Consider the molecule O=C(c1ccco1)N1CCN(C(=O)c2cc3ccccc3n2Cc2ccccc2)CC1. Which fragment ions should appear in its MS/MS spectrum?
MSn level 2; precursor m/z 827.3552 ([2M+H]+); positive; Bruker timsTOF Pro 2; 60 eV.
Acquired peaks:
91.055: 10 <C7H7+>
95.014: 16 <C5H3O2+>
139.050: 2 <C6H7N2O2+>
207.078: 11 <C10H11N2O3+>
234.088: 25
234.093: 100 <C16H12NO+>
256.107: 2 <C14H14N3O2+>
